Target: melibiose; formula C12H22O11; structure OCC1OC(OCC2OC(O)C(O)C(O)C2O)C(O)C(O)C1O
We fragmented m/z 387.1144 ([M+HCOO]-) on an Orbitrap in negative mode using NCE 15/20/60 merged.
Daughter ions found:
59.0132 61 C2H3O2-
71.0132 33 C3H3O2-
89.0239 26 C3H5O3-
101.0239 23 C4H5O3-
161.0450 15 C6H9O5-
179.0557 100 C6H11O6-
221.0662 24 C8H13O7-
341.1092 21 C12H21O11-
